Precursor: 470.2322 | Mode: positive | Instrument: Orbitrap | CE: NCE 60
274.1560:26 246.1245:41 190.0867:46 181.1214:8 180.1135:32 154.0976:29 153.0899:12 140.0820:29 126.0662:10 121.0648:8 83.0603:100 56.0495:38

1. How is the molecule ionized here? [M+H]+
2. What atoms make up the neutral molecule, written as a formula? C25H32ClN5O2
3. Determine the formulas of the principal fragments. 246.1245 C13H16N3O2+, 180.1135 C9H14N3O+, 140.0820 C6H10N3O+, 83.0603 C4H7N2+, 56.0495 C3H6N+
4. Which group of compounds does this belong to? Organoheterocyclic compounds > Diazinanes > Piperazines
5. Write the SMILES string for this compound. CCc1nn(CCCN2CCN(c3cccc(Cl)c3)CC2)c(=O)n1CCOc1ccccc1
6. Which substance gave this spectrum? nefazodone
